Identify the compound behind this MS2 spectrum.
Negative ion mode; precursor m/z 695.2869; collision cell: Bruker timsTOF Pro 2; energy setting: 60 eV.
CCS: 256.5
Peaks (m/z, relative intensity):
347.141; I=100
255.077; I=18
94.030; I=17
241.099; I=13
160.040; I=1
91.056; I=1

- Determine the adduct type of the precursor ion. [2M-H]-
- Anyone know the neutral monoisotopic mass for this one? 348.1474
- What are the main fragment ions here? 347.141 C21H19N2O3-; 255.077 C14H11N2O3-; 94.030 C5H4NO-
- Molecular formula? C21H20N2O3
- How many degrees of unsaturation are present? 13
- Structural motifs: amide; benzene ring; pyridine
- Give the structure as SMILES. O=C(NCc1cccc(COCc2ccccc2)c1)c1cc[nH]c(=O)c1
